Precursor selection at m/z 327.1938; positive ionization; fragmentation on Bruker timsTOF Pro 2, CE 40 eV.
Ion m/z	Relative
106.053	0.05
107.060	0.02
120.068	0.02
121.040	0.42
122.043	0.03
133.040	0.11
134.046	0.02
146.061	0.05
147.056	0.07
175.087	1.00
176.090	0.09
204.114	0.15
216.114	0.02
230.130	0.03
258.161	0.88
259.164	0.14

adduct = [M+H]+
neutral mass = 326.1855
formula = C17H22N6O
rdbe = 10
smiles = O=C(c1ccc(NCC2CC2)nc1)N1CCCC1Cn1ccnn1
